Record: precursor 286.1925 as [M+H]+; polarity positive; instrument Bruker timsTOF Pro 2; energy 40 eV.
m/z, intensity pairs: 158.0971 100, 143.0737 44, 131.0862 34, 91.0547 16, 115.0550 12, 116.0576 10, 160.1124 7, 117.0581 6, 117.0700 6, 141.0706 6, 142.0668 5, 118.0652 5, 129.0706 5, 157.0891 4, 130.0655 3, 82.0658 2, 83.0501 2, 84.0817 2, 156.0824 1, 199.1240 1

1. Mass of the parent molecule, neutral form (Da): 285.1841
2. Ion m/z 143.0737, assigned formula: C10H9N+
3. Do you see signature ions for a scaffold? 91.0547 = benzyl/tropylium
4. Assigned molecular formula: C17H23N3O
5. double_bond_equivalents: 8
6. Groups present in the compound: amide, tertiary amine, nitrile, benzene ring, pyrrolidine
7. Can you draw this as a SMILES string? C(N)(=O)C1CN(Cc2ccccc2C(C)(C)C#N)CC1C
